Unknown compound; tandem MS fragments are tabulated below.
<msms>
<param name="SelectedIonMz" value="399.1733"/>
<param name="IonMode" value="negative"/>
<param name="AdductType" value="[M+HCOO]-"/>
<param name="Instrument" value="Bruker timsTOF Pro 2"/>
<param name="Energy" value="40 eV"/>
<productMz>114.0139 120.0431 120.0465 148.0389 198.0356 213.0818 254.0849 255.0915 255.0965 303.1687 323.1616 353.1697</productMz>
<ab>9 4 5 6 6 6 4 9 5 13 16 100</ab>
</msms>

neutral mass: 354.1755
precursor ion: C19H25F2N2O5-
formula: C18H24F2N2O3
groups: amide, tertiary amine, benzene ring, morpholine
smiles: O=C(NCc1cccc(OC(F)F)c1)C1COCCN1C1CCCC1
